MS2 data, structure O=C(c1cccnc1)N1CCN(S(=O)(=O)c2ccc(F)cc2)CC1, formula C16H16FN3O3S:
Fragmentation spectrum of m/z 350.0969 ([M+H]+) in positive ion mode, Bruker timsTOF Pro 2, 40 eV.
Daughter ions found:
strong (>30%): 106.0295 78.0348
medium (5-30%): 148.0642 134.0483 108.0448 85.0768
weak (<5%): 135.0555 120.0680
